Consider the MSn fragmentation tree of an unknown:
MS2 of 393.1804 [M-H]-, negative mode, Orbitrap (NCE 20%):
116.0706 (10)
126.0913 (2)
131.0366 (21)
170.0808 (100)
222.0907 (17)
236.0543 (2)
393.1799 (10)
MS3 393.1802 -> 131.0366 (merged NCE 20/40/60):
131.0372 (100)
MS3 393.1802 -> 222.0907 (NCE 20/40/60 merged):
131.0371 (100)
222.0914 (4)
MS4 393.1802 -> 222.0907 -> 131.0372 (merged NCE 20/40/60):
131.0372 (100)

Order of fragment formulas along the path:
C23H25N2O4- -(C8H13NO3)-> C15H12NO- -(C7H7)-> C8H5NO-
1. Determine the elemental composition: C23H26N2O4
2. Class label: Carboxylic acids and derivatives / Amino acids, peptides, and analogues
3. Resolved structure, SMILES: CC(C)C(NC(=O)CCn1ccc2cc(OCc3ccccc3)ccc21)C(=O)O
